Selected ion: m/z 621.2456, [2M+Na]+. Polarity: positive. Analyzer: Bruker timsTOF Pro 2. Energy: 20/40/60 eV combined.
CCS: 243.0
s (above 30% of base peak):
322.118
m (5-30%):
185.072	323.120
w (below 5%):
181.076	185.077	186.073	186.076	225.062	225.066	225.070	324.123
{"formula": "C16H17N3O3", "fragments": "185.072 C11H9N2O+", "smiles": "c1cccc(-n2ncc(C(=O)N(CC(=O)O)C3CC3)c2C)c1"}
